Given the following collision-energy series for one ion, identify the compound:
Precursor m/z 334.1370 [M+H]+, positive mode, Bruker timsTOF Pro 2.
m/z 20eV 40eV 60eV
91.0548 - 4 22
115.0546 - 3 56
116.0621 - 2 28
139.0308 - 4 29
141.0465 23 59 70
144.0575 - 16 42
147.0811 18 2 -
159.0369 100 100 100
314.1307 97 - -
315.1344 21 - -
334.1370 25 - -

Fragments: 314.1307 C17H17FN3O2+; 159.0369 C6H5F2N2O+; 115.0546 C9H7+
Formula: C17H17F2N3O2
Smiles: Cn1cc(C(=O)N2Cc3ccc(O)cc3C3(CC3)C2)c(C(F)F)n1
